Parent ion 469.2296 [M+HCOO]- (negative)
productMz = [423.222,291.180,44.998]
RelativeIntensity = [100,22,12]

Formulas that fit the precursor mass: C21H30F6N2 (+0.2 ppm), C19H36O10 (+1.3 ppm), C13H29FN10O5 (+1.8 ppm), C23H34ClFN2O2 (+5.0 ppm); 43 CHNOPSFCl formulas within 5 ppm
Predicted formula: C19H36O10
IHD? 2
Classify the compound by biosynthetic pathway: Fatty acids > Fatty acyl glycosides > Fatty acyl glycosides of mono- and disaccharides
Any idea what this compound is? (2R,3R,4S,5S,6R)-2-octoxy-6-[[(2S,3R,4S,5R)-3,4,5-trihydroxyoxan-2-yl]oxymethyl]oxane-3,4,5-triol
Inferred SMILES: CCCCCCCCOC1OC(COC2OCC(O)C(O)C2O)C(O)C(O)C1O
Which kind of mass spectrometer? Orbitrap ID-X
Which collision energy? NCE 20
